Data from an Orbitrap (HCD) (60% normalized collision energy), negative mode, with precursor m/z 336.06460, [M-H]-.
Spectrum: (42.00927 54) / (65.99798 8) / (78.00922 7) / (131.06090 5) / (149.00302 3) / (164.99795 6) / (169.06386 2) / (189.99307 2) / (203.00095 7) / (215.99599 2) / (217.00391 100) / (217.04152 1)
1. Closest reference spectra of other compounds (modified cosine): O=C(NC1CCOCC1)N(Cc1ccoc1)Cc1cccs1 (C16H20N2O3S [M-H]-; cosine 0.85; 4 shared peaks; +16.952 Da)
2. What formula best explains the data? C17H12ClN5O
3. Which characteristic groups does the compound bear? ketone, nitrile, benzene ring, aryl chloride
4. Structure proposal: C(C#N)(C(=O)c1cccc(Cl)c1)c1nnnn1-c1ccc(C)cc1
